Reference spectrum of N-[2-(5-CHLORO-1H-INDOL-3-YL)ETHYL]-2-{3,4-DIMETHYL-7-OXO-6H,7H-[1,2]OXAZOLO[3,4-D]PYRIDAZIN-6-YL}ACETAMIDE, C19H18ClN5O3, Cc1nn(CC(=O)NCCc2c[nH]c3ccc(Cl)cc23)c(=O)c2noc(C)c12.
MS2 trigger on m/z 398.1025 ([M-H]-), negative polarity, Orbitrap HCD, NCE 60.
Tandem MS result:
m/z (Th)  I(rel)
41.9979  1000
58.0291  81
64.0185  168
65.9977  152
71.0243  142
82.0290  467
95.0367  105
99.0191  723
106.0289  99
107.0241  281
109.0397  71
121.0271  103
122.0476  71
123.0553  717
134.0349  706
149.0344  161
151.0500  134
162.0295  81
163.0374  219
193.0522  79
